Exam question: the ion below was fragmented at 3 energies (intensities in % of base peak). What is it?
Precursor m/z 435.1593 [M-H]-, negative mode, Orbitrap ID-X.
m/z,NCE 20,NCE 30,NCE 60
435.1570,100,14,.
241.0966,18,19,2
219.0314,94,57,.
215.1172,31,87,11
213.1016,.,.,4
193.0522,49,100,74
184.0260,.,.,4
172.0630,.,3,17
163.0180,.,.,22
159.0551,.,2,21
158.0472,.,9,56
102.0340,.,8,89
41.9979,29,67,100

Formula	C24H25ClN4O2
Class	Organoheterocyclic compounds > Diazanaphthalenes > Benzodiazines
Smiles	CC(C)Cn1nc(CC(=O)NCCc2c[nH]c3ccc(Cl)cc23)c2ccccc2c1=O
